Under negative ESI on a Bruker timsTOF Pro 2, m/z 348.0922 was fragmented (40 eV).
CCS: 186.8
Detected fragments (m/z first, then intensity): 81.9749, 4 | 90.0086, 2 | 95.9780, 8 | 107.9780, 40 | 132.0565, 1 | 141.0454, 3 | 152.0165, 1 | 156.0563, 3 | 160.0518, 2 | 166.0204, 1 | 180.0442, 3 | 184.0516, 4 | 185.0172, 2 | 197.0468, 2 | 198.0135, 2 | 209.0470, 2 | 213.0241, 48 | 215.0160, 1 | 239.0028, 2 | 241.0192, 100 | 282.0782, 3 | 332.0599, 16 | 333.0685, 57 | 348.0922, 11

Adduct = [M-H]-
Formula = C18H15N5OS
Smiles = c1ccc(-n2nc(SC)c(C#N)c2NC(=O)c2ccnc(C)c2)cc1
